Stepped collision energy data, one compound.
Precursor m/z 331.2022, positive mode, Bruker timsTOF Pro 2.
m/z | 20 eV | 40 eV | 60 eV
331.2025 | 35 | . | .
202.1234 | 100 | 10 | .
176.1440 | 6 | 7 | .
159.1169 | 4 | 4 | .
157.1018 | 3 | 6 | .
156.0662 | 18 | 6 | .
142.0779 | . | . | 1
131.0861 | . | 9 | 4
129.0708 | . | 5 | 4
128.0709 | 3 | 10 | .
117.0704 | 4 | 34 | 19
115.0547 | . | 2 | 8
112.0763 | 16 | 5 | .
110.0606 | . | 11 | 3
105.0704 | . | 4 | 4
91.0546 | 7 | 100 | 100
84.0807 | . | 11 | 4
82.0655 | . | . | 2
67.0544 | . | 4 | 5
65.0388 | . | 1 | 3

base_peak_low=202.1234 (C13H16NO+); base_peak_high=91.0546 (C7H7+)
Q: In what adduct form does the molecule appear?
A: [M+H]+
Q: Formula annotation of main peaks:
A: 202.1234 C13H16NO+; 156.0662 C7H10NO3+; 117.0704 C9H9+; 112.0763 C6H10NO+; 110.0606 C6H8NO+; 91.0546 C7H7+; 84.0807 C5H10N+
Q: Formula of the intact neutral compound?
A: C19H26N2O3
Q: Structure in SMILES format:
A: O=C(O)C1CCN(C(=O)N2CCC(Cc3ccccc3)CC2)CC1
